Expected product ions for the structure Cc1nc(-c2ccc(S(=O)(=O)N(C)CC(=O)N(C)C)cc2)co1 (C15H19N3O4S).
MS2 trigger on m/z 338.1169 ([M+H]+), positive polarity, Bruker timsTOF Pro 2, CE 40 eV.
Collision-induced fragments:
dominant (over 30%): [158.0607]
intermediate (5 to 30%): [174.0554; 186.0673; 222.0226]
minor (up to 5%): [89.0395; 117.0341; 146.0610]
CCS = 180.9
